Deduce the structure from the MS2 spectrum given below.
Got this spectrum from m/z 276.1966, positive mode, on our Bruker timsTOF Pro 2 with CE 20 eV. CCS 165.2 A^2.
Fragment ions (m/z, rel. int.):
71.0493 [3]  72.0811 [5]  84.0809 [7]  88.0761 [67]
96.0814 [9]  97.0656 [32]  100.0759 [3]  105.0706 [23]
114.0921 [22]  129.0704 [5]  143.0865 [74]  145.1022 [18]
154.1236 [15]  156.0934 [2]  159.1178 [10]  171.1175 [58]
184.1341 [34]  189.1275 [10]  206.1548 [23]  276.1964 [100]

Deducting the [M+H]+ adduct from the precursor gives 276.1966 - 1.0073 = 275.1893 Da.
How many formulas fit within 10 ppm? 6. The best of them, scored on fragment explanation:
C10H25N7S +0.4 ppm, 13%
C14H26FNO3 -1.3 ppm, 47%
C17H25NO2 +2.9 ppm, 100%
C10H22FN7O +8.5 ppm, 85%
C14H29NO2S -9.4 ppm, 47%
Assigning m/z 184.1341 as C10H18NO2+ works for C17H25NO2; the same peak has no subformula in C10H22FN7O.
The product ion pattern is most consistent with C17H25NO2 (mass error +2.9 ppm, RDBE 6).
The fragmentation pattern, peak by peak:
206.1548 C13H20NO+, loss of C4H6O
184.1341 C10H18NO2+, loss of C7H8
171.1175 C13H15+, loss of C4H11NO2
145.1022 C11H13+, loss of C6H13NO2
143.0865 C11H11+, loss of C6H15NO2
114.0921 C6H12NO+, loss of C11H14O
105.0706 C8H9+, loss of C9H17NO2
97.0656 C6H9O+, loss of C11H17NO
88.0761 C4H10NO+, loss of C13H16O
Annotation: Cc1ccccc1C1(CNC(=O)C(C)C)CCOCC1, C17H25NO2
